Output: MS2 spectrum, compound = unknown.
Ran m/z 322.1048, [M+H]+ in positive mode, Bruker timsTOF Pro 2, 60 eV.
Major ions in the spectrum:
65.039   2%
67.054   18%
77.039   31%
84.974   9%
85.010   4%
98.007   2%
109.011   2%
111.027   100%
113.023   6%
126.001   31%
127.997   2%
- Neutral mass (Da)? 321.0970
- Neutral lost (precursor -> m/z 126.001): C10H16N2S
- Formula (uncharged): C15H19N3OS2
- Contained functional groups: amide, tertiary amine, piperazine, thiophene
- Compound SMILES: Cc1nscc1C(=O)N1CCN(C(C)c2ccsc2)CC1
